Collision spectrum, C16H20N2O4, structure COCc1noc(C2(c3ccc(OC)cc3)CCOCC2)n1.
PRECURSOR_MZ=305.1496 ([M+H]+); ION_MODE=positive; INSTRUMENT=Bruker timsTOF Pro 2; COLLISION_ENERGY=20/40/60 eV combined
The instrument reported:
77.0387|8 / 79.0545|6 / 91.0544|14 / 103.0545|8 / 105.0700|11 / 110.0490|5 / 115.0545|6 / 118.0416|9 / 121.0653|42 / 133.0653|74 / 135.0809|26 / 147.0809|28 / 158.0730|8 / 161.0968|24 / 163.0759|16 / 173.0967|8 / 191.1075|100 / 197.0925|12 / 305.1502|13
